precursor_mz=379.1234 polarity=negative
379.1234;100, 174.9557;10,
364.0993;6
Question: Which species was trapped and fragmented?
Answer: [M-H]-
Question: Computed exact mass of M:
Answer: 380.1307
Question: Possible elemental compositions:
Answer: C20H20N4O2S (-0.1 ppm), C20H26ClO3P (-0.3 ppm), C15H23F2N2O5P (-1.5 ppm), C9H20ClF3N8O3 (+2.0 ppm), C19H24O6S (+3.5 ppm); 64 CHNOPSFCl formulas within 5 ppm
Question: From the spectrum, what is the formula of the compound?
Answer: C20H20N4O2S
Question: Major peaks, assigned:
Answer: 364.0993 C19H16N4O2S-
Question: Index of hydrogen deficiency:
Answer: 13
Question: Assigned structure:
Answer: COc1ccc(N(C)c2nnc(-c3ccc(NC(=O)C4CC4)cc3)s2)cc1
Question: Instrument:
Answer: Orbitrap ID-X
Question: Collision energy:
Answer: NCE 20
